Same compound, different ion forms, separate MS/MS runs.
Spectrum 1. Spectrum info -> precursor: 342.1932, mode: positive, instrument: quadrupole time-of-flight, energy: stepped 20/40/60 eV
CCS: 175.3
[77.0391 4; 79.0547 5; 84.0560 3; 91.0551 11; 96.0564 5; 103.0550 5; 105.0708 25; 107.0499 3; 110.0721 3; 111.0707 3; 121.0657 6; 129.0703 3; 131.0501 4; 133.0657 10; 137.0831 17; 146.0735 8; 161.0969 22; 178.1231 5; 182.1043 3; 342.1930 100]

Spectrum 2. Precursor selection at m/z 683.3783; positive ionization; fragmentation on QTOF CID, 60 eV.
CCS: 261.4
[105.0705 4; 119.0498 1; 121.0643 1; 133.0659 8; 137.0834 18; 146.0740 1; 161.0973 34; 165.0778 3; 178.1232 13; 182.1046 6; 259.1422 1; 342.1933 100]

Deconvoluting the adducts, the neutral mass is 341.1859 from 342.1932 as [M+H]+; 341.1855 from 683.3783 as [2M+H]+.
Best-fit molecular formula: C18H23N5O2
Identify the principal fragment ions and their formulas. from the [2M+H]+ precursor, 342.1933 C18H24N5O2+; 178.1232 C11H16NO+; 161.0973 C11H13O+; 137.0834 C6H9N4+; 133.0659 C9H9O+
Structure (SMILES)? COc1ccccc1C1(CNC(=O)C2Cn3c(C)nnc3CN2)CC1
